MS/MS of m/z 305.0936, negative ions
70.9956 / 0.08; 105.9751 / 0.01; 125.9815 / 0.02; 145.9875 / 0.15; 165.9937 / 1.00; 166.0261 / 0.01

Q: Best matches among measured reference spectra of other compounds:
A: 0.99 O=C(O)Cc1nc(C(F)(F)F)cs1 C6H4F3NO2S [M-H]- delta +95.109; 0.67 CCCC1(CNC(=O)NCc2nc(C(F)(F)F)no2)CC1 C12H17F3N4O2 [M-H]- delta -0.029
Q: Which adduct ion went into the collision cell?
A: [M-H]-
Q: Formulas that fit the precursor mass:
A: C10H16ClFN6O2 (+0.5 ppm), C13H17F3N2OS (-1.6 ppm), C10H15F5N2O3 (+1.9 ppm), C7H17ClF2N6O3 (-3.3 ppm), C9H20ClFN2O6 (+4.8 ppm); 27 CHNOPSFCl formulas within 5 ppm
Q: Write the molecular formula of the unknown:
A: C13H17F3N2OS
Q: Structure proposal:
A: CCC1(CNC(=O)Cc2nc(C(F)(F)F)cs2)CCC1
Q: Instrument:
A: Orbitrap ID-X
Q: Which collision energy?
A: NCE 45%
